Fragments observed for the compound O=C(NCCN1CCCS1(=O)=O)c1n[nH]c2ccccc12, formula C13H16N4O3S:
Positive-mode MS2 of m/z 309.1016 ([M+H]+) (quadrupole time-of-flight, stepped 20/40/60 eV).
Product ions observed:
89.039 : 42,
90.034 : 188,
117.045 : 123 C7H5N2+,
144.056 : 377 C8H6N3+,
145.041 : 999 C8H5N2O+,
148.043 : 318 C5H10NO2S+,
165.070 : 340,
188.082 : 817 C10H10N3O+,
291.092 : 50 C13H15N4O2S+,
309.103 : 443 C13H17N4O3S+
Collision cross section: 165.3
